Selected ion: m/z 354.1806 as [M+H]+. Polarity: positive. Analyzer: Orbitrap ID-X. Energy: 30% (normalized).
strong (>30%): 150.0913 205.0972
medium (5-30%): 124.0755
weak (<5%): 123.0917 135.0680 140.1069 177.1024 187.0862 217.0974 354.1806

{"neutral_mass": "353.1739", "precursor_ion": "C20H24N3O3+", "fragments": "205.0972 C11H13N2O2+, 177.1024 C10H13N2O+, 150.0913 C9H12NO+", "formula": "C20H23N3O3", "rdbe": "11", "groups": "amide, lactam, methoxy, benzene ring, pyridine", "smiles": "COc1ccc(C)cc1N1CC(C(=O)NCc2cccc(C)n2)CC1=O"}
